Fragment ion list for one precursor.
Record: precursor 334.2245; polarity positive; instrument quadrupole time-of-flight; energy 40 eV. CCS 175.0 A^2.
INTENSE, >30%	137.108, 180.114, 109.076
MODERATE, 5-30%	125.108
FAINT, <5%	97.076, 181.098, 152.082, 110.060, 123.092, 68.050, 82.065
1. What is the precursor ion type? [M+H]+
2. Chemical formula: C17H27N5O2
3. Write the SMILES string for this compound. CCc1noc(CC)c1CNC(=O)NCc1c(C)nn(CC)c1C
4. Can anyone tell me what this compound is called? 3-[(3,5-diethyl-1,2-oxazol-4-yl)methyl]-1-[(1-ethyl-3,5-dimethyl-1H-pyrazol-4-yl)methyl]urea
